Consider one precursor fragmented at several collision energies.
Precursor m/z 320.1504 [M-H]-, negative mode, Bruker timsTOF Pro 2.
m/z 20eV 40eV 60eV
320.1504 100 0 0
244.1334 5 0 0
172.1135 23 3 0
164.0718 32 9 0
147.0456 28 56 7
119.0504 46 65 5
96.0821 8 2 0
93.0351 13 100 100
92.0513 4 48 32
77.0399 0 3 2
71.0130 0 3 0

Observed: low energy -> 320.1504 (C17H22NO5-) base peak; high energy -> 93.0351 (C6H5O-) base peak.
Question: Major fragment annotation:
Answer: 172.1135 C12H14N-, 164.0718 C9H10NO2-, 147.0456 C9H7O2-, 119.0504 C8H7O-, 93.0351 C6H5O-, 92.0513 C6H6N-
Question: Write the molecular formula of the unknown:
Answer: C17H23NO5
Question: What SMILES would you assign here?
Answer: C(C)(Oc1ccccc1)C(=O)N1CCC(COC)(C(=O)O)CC1
Question: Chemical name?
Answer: 4-(methoxymethyl)-1-(2-phenoxypropanoyl)piperidine-4-carboxylic acid
